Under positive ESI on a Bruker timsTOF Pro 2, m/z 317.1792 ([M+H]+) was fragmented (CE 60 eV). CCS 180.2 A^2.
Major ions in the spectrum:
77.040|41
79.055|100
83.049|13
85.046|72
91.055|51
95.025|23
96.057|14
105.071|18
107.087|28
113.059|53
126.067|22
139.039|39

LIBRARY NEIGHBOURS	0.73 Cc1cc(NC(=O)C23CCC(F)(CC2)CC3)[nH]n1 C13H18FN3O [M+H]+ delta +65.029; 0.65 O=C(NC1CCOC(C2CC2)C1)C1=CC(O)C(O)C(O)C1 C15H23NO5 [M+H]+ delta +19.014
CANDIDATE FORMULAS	C16H26ClFN2O (+0.5 ppm), C15H26FN2O2P (+1.0 ppm), C14H22F2N4O2 (+2.7 ppm), C17H21FN4O (+6.3 ppm); 22 CHNOPSFCl formulas within 10 ppm
FORMULA	C14H22F2N4O2
NAME	1-[2-(4,4-difluorocyclohexyl)ethyl]-3-(3-methoxy-1-methyl-1H-pyrazol-4-yl)urea
SMILES	COc1nn(C)cc1NC(=O)NCCC1CCC(F)(F)CC1
